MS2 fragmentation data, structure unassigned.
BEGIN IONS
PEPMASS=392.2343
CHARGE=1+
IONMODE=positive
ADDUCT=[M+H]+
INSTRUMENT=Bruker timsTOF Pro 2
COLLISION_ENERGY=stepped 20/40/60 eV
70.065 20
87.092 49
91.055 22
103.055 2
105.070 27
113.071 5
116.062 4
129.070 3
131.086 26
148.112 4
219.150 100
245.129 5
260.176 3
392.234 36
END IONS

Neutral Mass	391.2260
Formula	C24H29N3O2
Smiles	O=C(NC1CCN(C(=O)CCc2ccccc2)C1)NC1CCC1c1ccccc1
